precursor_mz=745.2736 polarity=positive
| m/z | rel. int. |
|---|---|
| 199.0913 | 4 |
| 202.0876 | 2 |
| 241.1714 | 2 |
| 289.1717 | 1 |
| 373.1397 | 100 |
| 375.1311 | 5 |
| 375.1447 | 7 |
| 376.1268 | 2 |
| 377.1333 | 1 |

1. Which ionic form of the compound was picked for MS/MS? [2M+H]+
2. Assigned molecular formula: C17H22F2N2O3S
3. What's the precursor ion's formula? C34H45F4N4O6S2+
4. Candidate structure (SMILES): CCCCn1c(S(=O)(=O)Cc2cccc(OC(F)F)c2)nc(C)c1C
5. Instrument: Bruker timsTOF Pro 2
6. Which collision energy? 40 eV
7. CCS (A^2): 257.5
